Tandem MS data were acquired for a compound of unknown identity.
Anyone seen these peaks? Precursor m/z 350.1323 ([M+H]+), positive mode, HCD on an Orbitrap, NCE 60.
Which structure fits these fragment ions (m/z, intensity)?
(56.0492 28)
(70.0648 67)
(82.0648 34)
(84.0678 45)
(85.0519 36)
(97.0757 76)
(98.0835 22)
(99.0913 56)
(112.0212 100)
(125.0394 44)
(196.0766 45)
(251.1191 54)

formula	C17H20FN3O2S
groups	amide; tertiary amine; benzene ring; piperazine; thiazole; aryl fluoride
smiles	Cc1csc(CN2CCN(C(=O)COc3ccccc3F)CC2)n1
